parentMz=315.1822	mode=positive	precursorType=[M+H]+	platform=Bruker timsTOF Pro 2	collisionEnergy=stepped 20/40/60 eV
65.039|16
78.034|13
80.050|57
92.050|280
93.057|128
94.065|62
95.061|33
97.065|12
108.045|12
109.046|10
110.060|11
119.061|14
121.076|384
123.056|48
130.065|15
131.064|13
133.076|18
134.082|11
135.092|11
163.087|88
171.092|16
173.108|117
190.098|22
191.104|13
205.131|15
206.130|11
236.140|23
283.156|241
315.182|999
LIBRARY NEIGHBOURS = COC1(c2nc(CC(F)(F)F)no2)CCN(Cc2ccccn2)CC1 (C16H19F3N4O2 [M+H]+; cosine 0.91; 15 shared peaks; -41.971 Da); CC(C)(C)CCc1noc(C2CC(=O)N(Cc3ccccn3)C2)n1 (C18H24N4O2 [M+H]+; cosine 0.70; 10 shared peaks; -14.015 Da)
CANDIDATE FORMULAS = C8H24FN8O2P (+1.7 ppm), C17H22N4O2 (+2.1 ppm), C16H26O6 (+6.3 ppm); 28 CHNOPSFCl formulas within 10 ppm
FORMULA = C17H22N4O2
FRAGMENTS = 283.156 C16H19N4O+; 173.108 C11H13N2+; 121.076 C7H9N2+; 93.057 C6H7N+; 92.050 C6H6N+
SMILES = COC1(c2nc(C3CC3)no2)CCN(Cc2ccccn2)CC1
NAME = 2-{[4-(3-cyclopropyl-1,2,4-oxadiazol-5-yl)-4-methoxypiperidin-1-yl]methyl}pyridine
